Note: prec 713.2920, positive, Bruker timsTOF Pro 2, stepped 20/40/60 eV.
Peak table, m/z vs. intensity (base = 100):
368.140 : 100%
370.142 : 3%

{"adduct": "[2M+Na]+", "neutral_mass": "345.1511", "formula": "C18H23N3O2S", "precursor_ion": "C36H46N6NaO4S2+"}
